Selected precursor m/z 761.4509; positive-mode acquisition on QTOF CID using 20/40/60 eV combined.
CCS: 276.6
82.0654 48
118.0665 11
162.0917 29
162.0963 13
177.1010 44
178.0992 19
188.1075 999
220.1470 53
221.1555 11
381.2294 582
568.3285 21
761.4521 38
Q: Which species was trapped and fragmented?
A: [2M+H]+
Q: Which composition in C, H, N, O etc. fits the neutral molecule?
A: C22H28N4O2
Q: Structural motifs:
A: lactam; urea; benzene ring; piperidine
Q: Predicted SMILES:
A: CC(NC(=O)N1CCC(n2cccc2)CC1)c1ccc(N2CCCC2=O)cc1
